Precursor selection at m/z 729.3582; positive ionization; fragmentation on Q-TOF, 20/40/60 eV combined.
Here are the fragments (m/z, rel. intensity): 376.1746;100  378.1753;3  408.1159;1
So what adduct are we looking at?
[2M+Na]+
What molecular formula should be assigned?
C19H23N5O2
Give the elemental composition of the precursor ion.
C38H46N10NaO4+
Fragmentation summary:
376.1746 C19H23N5NaO2+
Unsaturation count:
11
